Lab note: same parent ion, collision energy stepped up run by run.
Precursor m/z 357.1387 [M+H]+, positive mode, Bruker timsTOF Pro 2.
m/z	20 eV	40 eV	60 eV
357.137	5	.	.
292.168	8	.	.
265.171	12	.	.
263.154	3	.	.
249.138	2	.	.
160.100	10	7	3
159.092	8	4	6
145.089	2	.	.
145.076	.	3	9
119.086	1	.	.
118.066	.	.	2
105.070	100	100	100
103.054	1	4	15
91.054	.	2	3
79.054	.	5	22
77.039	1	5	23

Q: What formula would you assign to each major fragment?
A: 105.070 C8H9+, 103.054 C8H7+, 79.054 C6H7+, 77.039 C6H5+
Q: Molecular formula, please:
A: C18H20N4O2S
Q: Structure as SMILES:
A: Cc1cccc(C)c1-n1nnnc1CS(=O)(=O)Cc1ccc(C)cc1
